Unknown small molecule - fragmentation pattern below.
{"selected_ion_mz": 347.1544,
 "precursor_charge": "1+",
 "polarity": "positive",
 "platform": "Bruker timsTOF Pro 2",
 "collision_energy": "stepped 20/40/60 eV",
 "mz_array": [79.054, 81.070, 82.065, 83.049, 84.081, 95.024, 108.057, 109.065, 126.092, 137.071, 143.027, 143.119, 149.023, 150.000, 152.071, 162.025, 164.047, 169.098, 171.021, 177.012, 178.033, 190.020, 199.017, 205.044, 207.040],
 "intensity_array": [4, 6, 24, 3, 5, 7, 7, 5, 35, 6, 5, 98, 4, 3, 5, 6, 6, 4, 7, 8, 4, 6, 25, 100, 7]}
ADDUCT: [M+H]+
FORMULA: C17H22N4O2S
SMILES: c12cc(CC)ccc1nc(NC(=O)N1CCC(CC(N)=O)CC1)s2
